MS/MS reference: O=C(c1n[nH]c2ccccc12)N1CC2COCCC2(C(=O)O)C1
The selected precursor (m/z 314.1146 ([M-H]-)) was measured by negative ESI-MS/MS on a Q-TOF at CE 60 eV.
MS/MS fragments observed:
117.0458 100 C7H5N2-
116.0267 14
170.0817 6 C8H12NO3-
88.0310 4 C7H4-
90.0339 4 C6H4N-
